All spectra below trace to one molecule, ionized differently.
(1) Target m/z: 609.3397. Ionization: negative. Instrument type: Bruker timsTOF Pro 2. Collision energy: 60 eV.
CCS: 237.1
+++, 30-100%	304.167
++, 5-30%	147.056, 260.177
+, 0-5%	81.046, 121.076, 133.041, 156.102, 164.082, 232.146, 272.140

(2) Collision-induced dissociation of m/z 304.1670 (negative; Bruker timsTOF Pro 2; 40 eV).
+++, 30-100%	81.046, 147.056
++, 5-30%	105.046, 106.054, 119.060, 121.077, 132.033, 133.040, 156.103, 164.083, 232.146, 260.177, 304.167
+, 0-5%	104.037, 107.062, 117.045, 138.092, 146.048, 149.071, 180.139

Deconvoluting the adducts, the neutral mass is 305.1735 from 609.3397 as [2M-H]-, 305.1743 from 304.1670 as [M-H]-.
1. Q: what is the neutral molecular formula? C16H23N3O3
2. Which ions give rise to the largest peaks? from the [2M-H]- precursor, 304.167 C16H22N3O3-, 260.177 C15H22N3O-, 156.102 C8H14NO2-, 147.056 C8H7N2O-
3. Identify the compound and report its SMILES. C(CC(=O)O)C1CCCN(C(=O)C2CC2c2cncn2C)C1
